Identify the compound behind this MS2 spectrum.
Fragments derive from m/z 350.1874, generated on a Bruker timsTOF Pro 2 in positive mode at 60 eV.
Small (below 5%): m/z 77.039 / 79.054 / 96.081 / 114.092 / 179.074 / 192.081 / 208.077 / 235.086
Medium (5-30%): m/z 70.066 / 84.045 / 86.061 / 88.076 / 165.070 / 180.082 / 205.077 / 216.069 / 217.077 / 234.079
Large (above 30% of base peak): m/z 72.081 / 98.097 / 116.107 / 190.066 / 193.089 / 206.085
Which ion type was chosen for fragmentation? [M+H]+
Identify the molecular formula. C21H23N3O2
Structure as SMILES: CC1CN(C(=O)Nc2c(-c3ccccc3)[nH]c3ccccc23)CCCO1
Common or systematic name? 2-methyl-N-(2-phenyl-1H-indol-3-yl)-1,4-oxazepane-4-carboxamide
